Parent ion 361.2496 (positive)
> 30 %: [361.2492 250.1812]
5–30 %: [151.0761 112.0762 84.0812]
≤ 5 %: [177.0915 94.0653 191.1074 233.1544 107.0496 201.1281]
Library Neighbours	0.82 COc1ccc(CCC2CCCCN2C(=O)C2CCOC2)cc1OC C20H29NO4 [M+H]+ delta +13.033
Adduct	[M+H]+
Candidate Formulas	C14H32N8OS (+1.0 ppm), C21H32N2O3 (+2.9 ppm), C21H32F4 (-4.7 ppm), C18H36N2O3S (-6.5 ppm), C18H33F5O (-7.9 ppm); 20 CHNOPSFCl formulas within 10 ppm
Formula	C21H32N2O3
Fragments	250.1812 C15H24NO2+, 151.0761 C9H11O2+, 112.0762 C6H10NO+
Diagnostic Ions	84.0812 = tetrahydropyridinium (piperidine type)
Rdbe	7
Smiles	COc1ccc(CCC2CCCCN2C(=O)C2CCNCC2)cc1OC
Instrument	Bruker timsTOF Pro 2
Collision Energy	20/40/60 eV combined
Ccs	182.4
